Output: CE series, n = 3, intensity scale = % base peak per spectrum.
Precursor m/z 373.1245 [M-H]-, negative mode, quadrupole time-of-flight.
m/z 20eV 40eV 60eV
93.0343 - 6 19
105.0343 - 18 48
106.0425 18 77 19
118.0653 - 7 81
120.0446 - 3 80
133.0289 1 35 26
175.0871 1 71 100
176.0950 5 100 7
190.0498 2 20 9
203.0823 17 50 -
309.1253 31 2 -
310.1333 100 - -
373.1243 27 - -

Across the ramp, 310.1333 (C18H18N2O3-) is the base peak at the low end and 175.0871 (C10H11N2O-) at the high end.
Major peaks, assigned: 310.1333 C18H18N2O3-; 309.1253 C18H17N2O3-; 203.0823 C11H11N2O2-; 190.0498 C10H8NO3-; 175.0871 C10H11N2O-; 133.0289 C8H5O2-; 120.0446 C7H6NO-; 118.0653 C8H8N-. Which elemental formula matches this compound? C19H22N2O4S. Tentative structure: CS(=O)Cc1ccc(CNC(=O)CNC(=O)Cc2ccc(O)cc2)cc1.
